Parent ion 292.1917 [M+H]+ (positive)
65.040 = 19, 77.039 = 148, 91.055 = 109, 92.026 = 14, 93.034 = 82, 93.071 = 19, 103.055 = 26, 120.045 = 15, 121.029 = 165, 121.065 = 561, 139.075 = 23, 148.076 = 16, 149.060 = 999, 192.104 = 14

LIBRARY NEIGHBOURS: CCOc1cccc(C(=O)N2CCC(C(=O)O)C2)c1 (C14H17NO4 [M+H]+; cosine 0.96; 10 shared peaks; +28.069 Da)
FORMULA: C17H25NO3
FRAGMENTS: 149.060 C9H9O2+, 121.065 C8H9O+, 121.029 C7H5O2+
DIAGNOSTIC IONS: 77.039 = phenyl
SMILES: CCOc1cccc(C(=O)N2CCOCC2CC(C)C)c1
INSTRUMENT: Bruker timsTOF Pro 2
COLLISION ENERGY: 40 eV
